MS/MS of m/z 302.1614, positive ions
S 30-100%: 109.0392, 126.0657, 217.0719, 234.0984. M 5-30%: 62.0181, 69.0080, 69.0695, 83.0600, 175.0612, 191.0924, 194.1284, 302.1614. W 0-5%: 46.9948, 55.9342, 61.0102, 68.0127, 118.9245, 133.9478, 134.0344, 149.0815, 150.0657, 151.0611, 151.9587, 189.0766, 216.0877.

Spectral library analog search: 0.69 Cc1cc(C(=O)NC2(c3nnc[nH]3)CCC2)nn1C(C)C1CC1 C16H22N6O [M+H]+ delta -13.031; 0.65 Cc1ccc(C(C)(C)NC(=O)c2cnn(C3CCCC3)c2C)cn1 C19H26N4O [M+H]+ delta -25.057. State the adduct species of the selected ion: [M+H]+. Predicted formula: C15H19N5O2. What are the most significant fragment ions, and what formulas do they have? 217.0719 C10H9N4O2+; 126.0657 C5H8N3O+; 109.0392 C5H5N2O+. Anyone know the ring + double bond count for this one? 9. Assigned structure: Cc1cc(=O)nc(-n2ncc(C(=O)NC3CCCC3)c2C)[nH]1. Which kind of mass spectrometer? Orbitrap ID-X. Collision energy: 45% (normalized).
